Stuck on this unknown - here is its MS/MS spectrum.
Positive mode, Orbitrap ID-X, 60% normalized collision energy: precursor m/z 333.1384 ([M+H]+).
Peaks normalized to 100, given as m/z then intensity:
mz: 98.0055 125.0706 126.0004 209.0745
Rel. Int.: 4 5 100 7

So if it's [M+H]+, the molecule itself is 333.1384 - 1.0073 = 332.1311 Da.
Note: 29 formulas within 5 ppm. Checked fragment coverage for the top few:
C16H20N4O2S +1.3 ppm, 100%
C13H21FN4O3S -2.2 ppm, 100%
C14H25N2O3PS -3.7 ppm, 100%
C15H25ClN2O2S -4.2 ppm, 100%
Parsimony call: C16H20N4O2S (+1.3 ppm, RDBE 9) beats C13H21FN4O3S, which covers the fragments equally but needs more heteroatom kinds.
Explaining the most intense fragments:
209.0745 C10H13N2OS+, loss of C6H8N2O
126.0004 C5H4NOS+, loss of C11H17N3O
125.0706 C6H9N2O+, loss of C10H12N2OS
98.0055 C4H4NS+, loss of C12H17N3O2
Substructures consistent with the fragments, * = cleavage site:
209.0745 *C1CCCN(C(=O)c2scnc2C)C1
126.0004 *C(=O)c1scnc1C
125.0706 *Oc1nc(C)cc(C)n1
98.0055 *c1scnc1C
In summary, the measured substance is Cc1cc(C)nc(OC2CCCN(C(=O)c3scnc3C)C2)n1, of composition C16H20N4O2S.
